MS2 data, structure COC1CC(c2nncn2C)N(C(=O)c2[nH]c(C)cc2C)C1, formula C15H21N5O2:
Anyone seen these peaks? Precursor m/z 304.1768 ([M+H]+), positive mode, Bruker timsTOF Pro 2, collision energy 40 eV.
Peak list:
68.051 <7>, 84.056 <93>, 94.066 <8>, 100.076 <48>, 122.061 <100>, 183.125 <5>
Collision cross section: 173.8
